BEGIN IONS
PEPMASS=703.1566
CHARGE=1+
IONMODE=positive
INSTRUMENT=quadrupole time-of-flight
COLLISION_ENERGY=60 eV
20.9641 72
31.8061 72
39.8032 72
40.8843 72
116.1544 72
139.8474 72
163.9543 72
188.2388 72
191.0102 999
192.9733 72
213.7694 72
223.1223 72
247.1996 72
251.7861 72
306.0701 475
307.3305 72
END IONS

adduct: [2M+H]+
formula: C15H9F4N5O
smiles: O=C(Nc1ccccc1-c1nn[nH]n1)c1cccc(C(F)(F)F)c1F
name: 2-fluoro-N-[2-(2H-1,2,3,4-tetrazol-5-yl)phenyl]-3-(trifluoromethyl)benzamide
